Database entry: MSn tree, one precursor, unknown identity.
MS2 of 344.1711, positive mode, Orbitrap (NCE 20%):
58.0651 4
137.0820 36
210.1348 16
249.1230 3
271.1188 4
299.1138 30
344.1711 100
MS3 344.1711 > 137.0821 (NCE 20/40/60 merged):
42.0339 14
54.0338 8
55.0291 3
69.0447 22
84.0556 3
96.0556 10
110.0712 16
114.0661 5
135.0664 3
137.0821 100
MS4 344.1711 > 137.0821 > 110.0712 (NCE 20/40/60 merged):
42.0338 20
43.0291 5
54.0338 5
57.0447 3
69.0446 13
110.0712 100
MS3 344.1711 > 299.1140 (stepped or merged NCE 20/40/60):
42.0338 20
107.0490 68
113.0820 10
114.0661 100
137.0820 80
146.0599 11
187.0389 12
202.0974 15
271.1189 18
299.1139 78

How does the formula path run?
C17H22N5O3+ -(C11H13NO3)-> C6H9N4+ -(CHN)-> C5H8N3+
C17H22N5O3+ -(C2H7N)-> C15H15N4O3+
{"adduct": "[M+H]+", "formula": "C17H21N5O3", "smiles": "Cc1nnc2n1CC(C(=O)N(C)C)N(C(=O)Cc1cccc(O)c1)C2"}
